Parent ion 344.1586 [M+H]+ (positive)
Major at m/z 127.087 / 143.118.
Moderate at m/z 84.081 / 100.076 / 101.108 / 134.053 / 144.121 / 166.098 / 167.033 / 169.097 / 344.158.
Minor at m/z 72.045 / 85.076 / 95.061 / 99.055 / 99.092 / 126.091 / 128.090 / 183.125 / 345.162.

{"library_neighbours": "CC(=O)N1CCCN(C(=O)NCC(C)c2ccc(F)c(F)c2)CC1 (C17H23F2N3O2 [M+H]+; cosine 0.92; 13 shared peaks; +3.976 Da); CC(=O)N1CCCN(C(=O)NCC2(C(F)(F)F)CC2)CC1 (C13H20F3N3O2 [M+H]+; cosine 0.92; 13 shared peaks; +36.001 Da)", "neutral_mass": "343.1508", "formula": "C16H20F3N3O2", "fragments": "169.097 C8H13N2O2+; 166.098 C8H12N3O+; 143.118 C7H15N2O+; 127.087 C6H11N2O+; 126.091 C7H12NO+; 101.108 C5H13N2+; 100.076 C5H10NO+; 84.081 C5H10N+", "groups": "amide, urea, benzene ring, aryl fluoride", "smiles": "CC(=O)N1CCCN(C(=O)NCCc2cc(F)c(F)c(F)c2)CC1", "instrument": "Bruker timsTOF Pro 2", "collision_energy": "20/40/60 eV combined", "ccs": "168.3"}
